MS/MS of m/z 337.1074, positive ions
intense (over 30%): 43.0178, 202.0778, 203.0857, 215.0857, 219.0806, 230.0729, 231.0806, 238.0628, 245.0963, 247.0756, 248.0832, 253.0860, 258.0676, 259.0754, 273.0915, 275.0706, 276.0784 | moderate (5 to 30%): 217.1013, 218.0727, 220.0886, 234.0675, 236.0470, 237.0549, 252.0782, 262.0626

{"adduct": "[M+H]+", "formula": "C20H16O5", "rdbe": "13", "class": "Phenylpropanoids and polyketides / Angucyclines", "np_class": "Polyketides / Polycyclic aromatic polyketides", "smiles": "COc1cccc2c1C(=O)c1ccc3c(c1C2=O)C(=O)CC(C)(O)C3", "name": "8-O-methyltetrangomycin", "reported_from": "Streptomyces tsusimaensis, Streptomyces mediolani and 3 more", "instrument": "Orbitrap ID-X", "collision_energy": "60% (normalized)"}
